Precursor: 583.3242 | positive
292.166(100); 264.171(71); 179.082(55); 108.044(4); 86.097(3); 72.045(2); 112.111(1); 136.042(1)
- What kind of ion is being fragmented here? [2M+H]+
- State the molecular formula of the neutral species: C15H21N3O3
- Major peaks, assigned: 292.166 C15H22N3O3+; 264.171 C14H22N3O2+; 179.082 C9H11N2O2+; 108.044 C6H6NO+
- Which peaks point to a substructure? 86.097 = leucine/isoleucine immonium
- Identify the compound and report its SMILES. CC(C)CC1C(=O)NCCN1C(=O)c1cc(C2CC2)no1
- MS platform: Bruker timsTOF Pro 2
- Energy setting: 20/40/60 eV combined
- Collision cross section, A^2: 228.4
